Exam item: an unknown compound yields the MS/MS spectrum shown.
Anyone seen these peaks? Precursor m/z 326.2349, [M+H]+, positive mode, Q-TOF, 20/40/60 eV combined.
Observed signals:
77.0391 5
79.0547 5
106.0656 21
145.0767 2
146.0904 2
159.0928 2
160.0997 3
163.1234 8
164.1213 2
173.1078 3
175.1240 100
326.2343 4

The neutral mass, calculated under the [M+H]+ assumption, is 326.2349 - 1.0073 = 325.2276 Da.
Accurate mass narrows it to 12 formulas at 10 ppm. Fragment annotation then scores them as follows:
C16H28FN5O -0.5 ppm, 95%
C18H32ClN3 -2.6 ppm, 28%
C19H27N5 +3.0 ppm, 97%
C16H31N5S -7.4 ppm, 95%
The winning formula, C19H27N5, shows a +3.0 ppm deviation and RDBE 9.
How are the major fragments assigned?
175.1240 C11H15N2+, loss of C8H13N3
163.1234 C10H15N2+, loss of C9H13N3
160.0997 C10H12N2+, loss of C9H16N3
106.0656 C7H8N+, loss of C12H20N4
77.0391 C6H5+, loss of C13H23N5
Give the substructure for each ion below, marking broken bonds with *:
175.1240 *Cc1ccc(C)nc1N1CCCC1
163.1234 *c1ccc(C)nc1N1CCCC1
160.0997 *c1ccc(C)nc1N1CCCC1
106.0656 *Cc1ccc(C)nc1*
Answer: C19H27N5, Cc1ccc(CNc2nccc(C(C)(C)C)n2)c(N2CCCC2)n1
